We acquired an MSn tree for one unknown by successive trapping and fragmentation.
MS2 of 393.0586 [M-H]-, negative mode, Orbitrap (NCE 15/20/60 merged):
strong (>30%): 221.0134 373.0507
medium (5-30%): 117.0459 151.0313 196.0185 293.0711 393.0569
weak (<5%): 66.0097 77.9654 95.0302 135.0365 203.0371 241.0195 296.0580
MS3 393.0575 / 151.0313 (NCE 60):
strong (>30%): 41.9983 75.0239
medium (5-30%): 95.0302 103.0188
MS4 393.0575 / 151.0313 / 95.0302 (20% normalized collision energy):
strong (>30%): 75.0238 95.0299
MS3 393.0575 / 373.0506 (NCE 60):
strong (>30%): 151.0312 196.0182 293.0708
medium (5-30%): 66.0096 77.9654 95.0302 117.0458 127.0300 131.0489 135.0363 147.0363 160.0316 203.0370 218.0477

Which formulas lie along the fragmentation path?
C15H11F2N6O3S-, minus FH gives C15H10FN6O3S-
Give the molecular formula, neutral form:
C15H12F2N6O3S
Compound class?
Benzenoids > Benzene and substituted derivatives > Benzenesulfonamides
Any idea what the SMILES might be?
c1cc(F)c(C(=O)n2nc(Nc3ccc(S(N)(=O)=O)cc3)nc2N)c(F)c1
